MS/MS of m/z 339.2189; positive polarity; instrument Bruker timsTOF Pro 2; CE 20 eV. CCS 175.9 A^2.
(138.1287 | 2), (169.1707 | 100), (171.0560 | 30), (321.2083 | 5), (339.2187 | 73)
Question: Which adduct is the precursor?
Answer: [M+H]+
Question: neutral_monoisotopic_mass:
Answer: 338.2107
Question: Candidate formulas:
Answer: C18H31N2O2P (-2.0 ppm), C19H31ClN2O (-2.6 ppm), C20H26N4O (+2.8 ppm), C16H34O5S (-3.2 ppm), C13H31N4O4P (+9.9 ppm); 24 CHNOPSFCl formulas within 10 ppm
Question: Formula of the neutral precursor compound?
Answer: C20H26N4O
Question: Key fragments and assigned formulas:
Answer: 321.2083 C20H25N4+, 171.0560 C10H7N2O+, 169.1707 C10H21N2+
Question: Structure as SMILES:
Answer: CN1CCN(C(=O)c2ccccc2-c2ncc[nH]2)CC12CCCCC2
